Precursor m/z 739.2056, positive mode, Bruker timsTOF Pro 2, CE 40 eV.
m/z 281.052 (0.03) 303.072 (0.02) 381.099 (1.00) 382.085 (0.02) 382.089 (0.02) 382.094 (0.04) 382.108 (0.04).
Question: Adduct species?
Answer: [2M+Na]+
Question: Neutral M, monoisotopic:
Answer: 358.1075
Question: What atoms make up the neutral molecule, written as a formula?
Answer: C15H17F3N4OS
Question: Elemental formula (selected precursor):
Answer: C30H34F6N8NaO2S2+
Question: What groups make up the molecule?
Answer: amide, tertiary amine, benzene ring, trifluoromethyl
Question: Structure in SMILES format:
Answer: CCc1nnc(NC(=O)CN(C)Cc2ccc(C(F)(F)F)cc2)s1
